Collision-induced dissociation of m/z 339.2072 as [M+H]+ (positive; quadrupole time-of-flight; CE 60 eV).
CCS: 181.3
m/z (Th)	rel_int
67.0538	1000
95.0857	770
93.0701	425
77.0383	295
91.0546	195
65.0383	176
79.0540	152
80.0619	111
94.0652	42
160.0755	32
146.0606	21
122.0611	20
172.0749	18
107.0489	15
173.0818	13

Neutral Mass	338.1994
Precursor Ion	C21H27N2O2+
Fragments	95.0857 C7H11+, 93.0701 C7H9+, 67.0538 C5H7+
Diagnostic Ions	77.0383 = phenyl
Formula	C21H26N2O2
Rdbe	10
Groups	amide; benzene ring; piperidine
Smiles	C=CCC1(C(=O)N2CCC(c3nc4cccc(C)c4o3)CC2)CCC1
